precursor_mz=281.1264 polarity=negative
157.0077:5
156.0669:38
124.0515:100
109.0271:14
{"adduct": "[M-H]-", "candidate_formulas": "C12H18N4O4 (+3.1 ppm), C10H23FN4S2 (-4.0 ppm), C7H19ClN8O2 (+6.1 ppm), C14H25Cl2F (+6.9 ppm); 22 CHNOPSFCl formulas within 10 ppm", "formula": "C12H18N4O4", "fragments": "156.0669 C7H10NO3-, 124.0515 C5H6N3O-", "groups": "alcohol; methoxy; urea; pyrimidine", "smiles": "COc1nccc(NC(=O)NCC2(O)CCOCC2)n1", "instrument": "Bruker timsTOF Pro 2", "collision_energy": "20/40/60 eV combined", "ccs": "187.5"}
